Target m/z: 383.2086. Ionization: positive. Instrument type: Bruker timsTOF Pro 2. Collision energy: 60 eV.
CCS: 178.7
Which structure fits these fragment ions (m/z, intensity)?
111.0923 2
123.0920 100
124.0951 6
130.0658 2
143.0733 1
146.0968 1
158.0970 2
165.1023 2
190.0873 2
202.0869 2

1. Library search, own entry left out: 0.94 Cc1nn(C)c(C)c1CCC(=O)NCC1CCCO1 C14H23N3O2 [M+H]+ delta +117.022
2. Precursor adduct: [M+H]+
3. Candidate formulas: C14H26N10OS (+0.4 ppm), C20H34Cl2F2 (+2.0 ppm), C21H26N4O3 (+2.2 ppm), C17H31FO8 (+2.7 ppm), C26H26N2O (-8.3 ppm); 62 CHNOPSFCl formulas within 10 ppm
4. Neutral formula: C21H26N4O3
5. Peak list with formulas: 123.0920 C7H11N2+
6. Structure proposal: Cc1nn(C)c(C)c1CCC(=O)N1CCc2c(cccc2N2CCOC2=O)C1
